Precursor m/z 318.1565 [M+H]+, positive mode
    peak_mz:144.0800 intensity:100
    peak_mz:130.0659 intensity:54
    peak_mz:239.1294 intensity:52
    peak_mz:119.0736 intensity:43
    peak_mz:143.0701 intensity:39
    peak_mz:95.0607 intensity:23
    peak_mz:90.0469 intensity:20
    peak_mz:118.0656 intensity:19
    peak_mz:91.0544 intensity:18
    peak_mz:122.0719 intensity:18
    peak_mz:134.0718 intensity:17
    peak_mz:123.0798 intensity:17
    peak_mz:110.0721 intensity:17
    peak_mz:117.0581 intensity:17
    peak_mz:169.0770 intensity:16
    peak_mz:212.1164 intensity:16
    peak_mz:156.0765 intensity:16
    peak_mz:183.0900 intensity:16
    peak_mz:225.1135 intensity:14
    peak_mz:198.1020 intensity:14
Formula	C15H19N5O3
Smiles	COCc1nc2n(n1)CC(Nc1ccc([N+](=O)[O-])c(C)c1)CC2
Instrument	Bruker timsTOF Pro 2
Collision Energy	60 eV
Ccs	183.4
